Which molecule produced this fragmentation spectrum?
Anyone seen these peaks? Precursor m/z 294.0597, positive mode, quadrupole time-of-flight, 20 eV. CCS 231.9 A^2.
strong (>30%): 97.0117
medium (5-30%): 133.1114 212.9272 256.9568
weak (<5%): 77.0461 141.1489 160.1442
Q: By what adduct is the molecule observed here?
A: [M+H]+
Q: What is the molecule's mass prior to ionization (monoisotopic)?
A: 293.0522
Q: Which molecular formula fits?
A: C14H12FNO3S
Q: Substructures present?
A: carboxylic acid, amide, benzene ring, thiophene, aryl fluoride
Q: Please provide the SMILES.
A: O=C(CCc1cccs1)Nc1ccc(F)c(C(=O)O)c1
